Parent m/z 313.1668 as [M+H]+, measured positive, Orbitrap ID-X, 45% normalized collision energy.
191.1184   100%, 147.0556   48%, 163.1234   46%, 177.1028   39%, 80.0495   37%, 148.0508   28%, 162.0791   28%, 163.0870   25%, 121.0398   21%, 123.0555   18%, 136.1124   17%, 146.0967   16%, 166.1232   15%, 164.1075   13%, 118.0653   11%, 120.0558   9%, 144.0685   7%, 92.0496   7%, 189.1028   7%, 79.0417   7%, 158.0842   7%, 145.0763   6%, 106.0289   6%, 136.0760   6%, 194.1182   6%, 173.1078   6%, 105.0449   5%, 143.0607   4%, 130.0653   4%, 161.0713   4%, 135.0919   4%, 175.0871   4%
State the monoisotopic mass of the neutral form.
312.1586
Formula:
C17H20N4O2
Compound:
5-(diethylammonio)-2-{(E)-[2-(pyridin-4-ylcarbonyl)hydrazinylidene]methyl}phenolate
Suggested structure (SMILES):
CCN(CC)c1ccc(C=NNC(=O)c2ccncc2)c(O)c1
